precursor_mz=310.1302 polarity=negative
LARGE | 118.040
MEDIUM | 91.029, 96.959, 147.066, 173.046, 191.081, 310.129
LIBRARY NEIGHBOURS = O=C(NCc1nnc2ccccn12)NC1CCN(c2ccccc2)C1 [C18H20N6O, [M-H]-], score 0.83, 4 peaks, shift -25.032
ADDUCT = [M-H]-
NEUTRAL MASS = 311.1382
FORMULA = C16H17N5O2
SMILES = O(C)c1ccc(CNC(=O)NCc2nnc3ccccn23)cc1
NAME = 1-(4-methoxybenzyl)-3-([1,2,4]triazolo[4,3-a]pyridin-3-ylmethyl)urea
INSTRUMENT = Orbitrap ID-X
COLLISION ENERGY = merged NCE 20/30/60
